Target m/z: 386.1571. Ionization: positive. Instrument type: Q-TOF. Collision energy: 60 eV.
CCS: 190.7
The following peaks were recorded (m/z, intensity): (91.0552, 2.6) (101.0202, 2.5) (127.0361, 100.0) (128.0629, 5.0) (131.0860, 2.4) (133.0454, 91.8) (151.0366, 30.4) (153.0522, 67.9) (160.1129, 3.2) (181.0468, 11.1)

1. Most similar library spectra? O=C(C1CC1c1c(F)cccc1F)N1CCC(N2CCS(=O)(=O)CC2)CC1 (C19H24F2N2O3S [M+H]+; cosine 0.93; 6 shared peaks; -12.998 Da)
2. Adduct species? [M+H]+
3. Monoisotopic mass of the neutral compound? 385.1489
4. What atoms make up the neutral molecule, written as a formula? C22H21F2NO3
5. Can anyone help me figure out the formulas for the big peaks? 153.0522 C9H7F2+; 151.0366 C9H5F2+; 127.0361 C7H5F2+
6. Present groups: carboxylic acid; amide; benzene ring; piperidine; aryl fluoride
7. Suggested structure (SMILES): O=C(C1CC1c1cc(F)ccc1F)N1CCC(C(=O)O)(c2ccccc2)CC1
8. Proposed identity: 1-[2-(2,5-difluorophenyl)cyclopropanecarbonyl]-4-phenylpiperidine-4-carboxylic acid
